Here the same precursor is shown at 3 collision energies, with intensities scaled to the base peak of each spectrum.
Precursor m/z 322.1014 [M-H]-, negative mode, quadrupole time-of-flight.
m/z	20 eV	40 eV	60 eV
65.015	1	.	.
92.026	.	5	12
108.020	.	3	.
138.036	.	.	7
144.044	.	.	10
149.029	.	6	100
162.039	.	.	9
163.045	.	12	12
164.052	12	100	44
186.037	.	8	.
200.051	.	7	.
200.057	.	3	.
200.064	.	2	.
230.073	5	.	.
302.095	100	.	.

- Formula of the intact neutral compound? C15H15F2N3O3
- Identify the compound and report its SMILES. CCOC(=O)c1cc(NC(=O)C(C)c2c(F)cccc2F)[nH]n1
- Name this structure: ethyl 5-[2-(2,6-difluorophenyl)propanamido]-1H-pyrazole-3-carboxylate
